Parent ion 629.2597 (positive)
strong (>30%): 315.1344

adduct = [2M+H]+
formula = C17H18N2O4
precursor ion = C34H37N4O8+
fragments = 315.1344 C17H19N2O4+
instrument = Bruker timsTOF Pro 2
collision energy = 20 eV
ccs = 245.6
